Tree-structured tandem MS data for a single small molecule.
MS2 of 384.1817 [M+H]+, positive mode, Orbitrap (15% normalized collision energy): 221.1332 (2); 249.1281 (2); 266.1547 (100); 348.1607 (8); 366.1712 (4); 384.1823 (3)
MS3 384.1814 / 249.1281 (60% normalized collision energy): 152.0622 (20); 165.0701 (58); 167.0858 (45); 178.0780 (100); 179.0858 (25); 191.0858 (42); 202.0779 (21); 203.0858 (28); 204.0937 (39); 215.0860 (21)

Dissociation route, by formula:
C22H26NO5+, minus C4H9NO4 gives C18H17O+
FORMULA	C22H25NO5
CLASS	Benzenoids > Benzene and substituted derivatives > Biphenyls and derivatives
SMILES	CC(CC(Cc1ccc(-c2ccccc2)cc1)NC(=O)CCC(=O)O)C(=O)O
NAME	Sacubitrilat
